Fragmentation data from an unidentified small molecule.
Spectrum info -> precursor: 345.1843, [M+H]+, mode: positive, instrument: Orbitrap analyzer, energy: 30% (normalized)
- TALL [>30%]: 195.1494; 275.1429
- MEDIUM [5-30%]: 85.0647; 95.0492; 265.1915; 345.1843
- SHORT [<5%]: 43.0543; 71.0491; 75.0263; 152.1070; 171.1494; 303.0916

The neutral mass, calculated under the [M+H]+ assumption, is 345.1843 - 1.0073 = 344.1770 Da.
For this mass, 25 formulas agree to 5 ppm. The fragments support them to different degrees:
C16H28N2O4S +0.1 ppm, 98%
C14H22F2N6O2 -0.6 ppm, 93%
C9H28N8O2S2 -1.9 ppm, 70%
C17H21FN6O +2.7 ppm, 93%
C9H25FN8O3S +4.6 ppm, 92%
For C16H28N2O4S, m/z 265.1915 corresponds to C15H25N2O2+; C14H22F2N6O2 offers no such fragment.
Assigned: C16H28N2O4S; ppm error +0.1; rings + double bonds 4.
MS2 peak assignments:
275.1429 C12H23N2O3S+, loss of C4H6O
265.1915 C15H25N2O2+, loss of CH4O2S
195.1494 C11H19N2O+, loss of C5H10O3S
171.1494 C9H19N2O+, loss of C7H10O3S
95.0492 C6H7O+, loss of C10H22N2O3S
85.0647 C5H9O+, loss of C11H20N2O3S
43.0543 C3H7+, loss of C13H22N2O4S
Q: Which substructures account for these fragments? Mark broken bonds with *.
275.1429 *N1CCCN(C(=O)C2(S(C)(=O)=O)CCCC2)CC1
265.1915 *C1(C(=O)N2CCCN(C(=O)C(C)C)CC2)CCCC1
195.1494 *N1CCCN(C(=O)C2(*)CCCC2)CC1
171.1494 *N1CCCN(C(=O)C(C)C)CC1
ID: CC(C)C(=O)N1CCCN(C(=O)C2(S(C)(=O)=O)CCCC2)CC1  FORMULA: C16H28N2O4S
